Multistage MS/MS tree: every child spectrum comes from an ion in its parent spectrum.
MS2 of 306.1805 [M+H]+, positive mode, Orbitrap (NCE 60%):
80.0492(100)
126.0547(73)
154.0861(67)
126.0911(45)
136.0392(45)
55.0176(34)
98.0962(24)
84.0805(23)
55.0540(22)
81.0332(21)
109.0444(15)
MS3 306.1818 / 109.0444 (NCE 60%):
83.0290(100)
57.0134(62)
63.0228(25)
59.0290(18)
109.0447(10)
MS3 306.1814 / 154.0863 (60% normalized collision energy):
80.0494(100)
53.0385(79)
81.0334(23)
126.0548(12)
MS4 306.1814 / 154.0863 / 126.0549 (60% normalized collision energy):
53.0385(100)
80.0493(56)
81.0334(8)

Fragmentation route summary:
C16H24N3O3+, minus C8H12N2O gives C8H12NO2+, minus C2H4 gives C6H8NO2+
FORMULA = C16H23N3O3
SMILES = CCOc1cccc(CC(=O)NC2CCC(=O)NC2(C)C)n1
